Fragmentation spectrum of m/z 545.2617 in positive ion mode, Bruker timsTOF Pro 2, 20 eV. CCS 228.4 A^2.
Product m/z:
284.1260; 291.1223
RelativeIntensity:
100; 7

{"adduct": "[2M+Na]+", "neutral_mass": "261.1365", "formula": "C15H19NO3", "fragments": "284.1260 C15H19NNaO3+"}
